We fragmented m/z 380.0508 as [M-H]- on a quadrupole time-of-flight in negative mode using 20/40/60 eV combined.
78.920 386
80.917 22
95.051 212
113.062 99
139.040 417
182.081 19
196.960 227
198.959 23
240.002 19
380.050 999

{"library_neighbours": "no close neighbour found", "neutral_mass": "381.0576", "formula": "C17H20BrNO4", "smiles": "O=C(O)CC1(CC(=O)N2CCOC(c3ccc(Br)cc3)C2)CC1"}
